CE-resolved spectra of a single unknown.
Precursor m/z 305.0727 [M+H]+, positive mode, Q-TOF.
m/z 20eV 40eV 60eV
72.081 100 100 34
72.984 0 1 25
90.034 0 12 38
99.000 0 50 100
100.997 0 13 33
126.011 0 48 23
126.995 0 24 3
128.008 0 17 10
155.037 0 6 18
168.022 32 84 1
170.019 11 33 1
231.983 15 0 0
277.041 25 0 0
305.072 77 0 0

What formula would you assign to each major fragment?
277.041 C10H14ClN2O3S+, 231.983 C8H7ClNO3S+, 168.022 C8H7ClNO+, 126.011 C6H5ClN+, 90.034 C6H4N+, 72.081 C4H10N+
Elemental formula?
C12H17ClN2O3S
What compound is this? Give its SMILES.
CCN(CC)S(=O)(=O)c1cc(NC(C)=O)ccc1Cl
